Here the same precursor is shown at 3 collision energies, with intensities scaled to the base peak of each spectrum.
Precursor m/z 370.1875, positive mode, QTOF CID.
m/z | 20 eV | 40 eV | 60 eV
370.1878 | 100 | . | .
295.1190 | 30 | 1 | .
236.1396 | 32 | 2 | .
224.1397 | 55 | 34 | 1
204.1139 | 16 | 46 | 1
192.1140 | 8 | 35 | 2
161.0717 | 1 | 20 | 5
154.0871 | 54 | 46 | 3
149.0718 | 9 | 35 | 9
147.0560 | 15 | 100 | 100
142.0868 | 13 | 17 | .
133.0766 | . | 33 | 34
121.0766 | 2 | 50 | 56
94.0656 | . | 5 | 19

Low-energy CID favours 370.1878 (C19H24N5O3+), whereas high-energy CID favours 147.0560 (C8H7N2O+).
By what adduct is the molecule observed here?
[M+H]+
Propose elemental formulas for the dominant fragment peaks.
295.1190 C16H15N4O2+, 236.1396 C12H18N3O2+, 224.1397 C11H18N3O2+, 204.1139 C11H14N3O+, 192.1140 C10H14N3O+, 161.0717 C9H9N2O+, 154.0871 C8H12NO2+, 149.0718 C8H9N2O+
Which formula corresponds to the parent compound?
C19H23N5O3
Which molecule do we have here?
(4S,5R)-4-{[(1,3-benzoxazol-2-yl)amino]methyl}-1-(2-methoxyethyl)-5-(1-methyl-1H-pyrazol-4-yl)pyrrolidin-2-one
Please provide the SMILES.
N1(CCOC)C(=O)CC(CNc2nc3ccccc3o2)C1c1cnn(C)c1
